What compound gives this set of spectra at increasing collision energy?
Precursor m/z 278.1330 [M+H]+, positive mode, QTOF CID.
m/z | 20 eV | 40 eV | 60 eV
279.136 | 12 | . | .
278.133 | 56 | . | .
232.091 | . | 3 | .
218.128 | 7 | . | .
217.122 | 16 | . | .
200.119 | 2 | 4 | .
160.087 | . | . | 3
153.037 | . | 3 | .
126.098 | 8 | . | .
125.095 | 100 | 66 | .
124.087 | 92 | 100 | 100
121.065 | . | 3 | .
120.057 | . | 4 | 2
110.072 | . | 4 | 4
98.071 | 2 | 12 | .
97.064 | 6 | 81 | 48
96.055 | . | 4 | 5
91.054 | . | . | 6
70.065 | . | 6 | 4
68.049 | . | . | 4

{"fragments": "217.122 C12H15N3O+; 124.087 C6H10N3+; 98.071 C4H8N3+", "formula": "C14H19N3OS", "smiles": "c1cccc(OCc2nnc(C)n2CC)c1SCC"}
